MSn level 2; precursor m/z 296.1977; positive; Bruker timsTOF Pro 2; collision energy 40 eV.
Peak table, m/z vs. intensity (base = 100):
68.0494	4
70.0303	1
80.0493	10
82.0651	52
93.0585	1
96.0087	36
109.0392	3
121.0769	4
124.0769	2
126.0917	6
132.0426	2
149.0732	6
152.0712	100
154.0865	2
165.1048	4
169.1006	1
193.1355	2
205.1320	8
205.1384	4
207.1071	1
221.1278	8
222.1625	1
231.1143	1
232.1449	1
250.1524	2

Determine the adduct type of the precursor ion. [M+H]+. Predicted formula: C15H25N3O3. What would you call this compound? rac-1-[(3R,4S)-1-(2-tert-butyl-1,3-oxazole-4-carbonyl)-4-ethoxypyrrolidin-3-yl]methanamine. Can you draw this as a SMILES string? CCOC1CN(C(=O)c2coc(C(C)(C)C)n2)CC1CN.
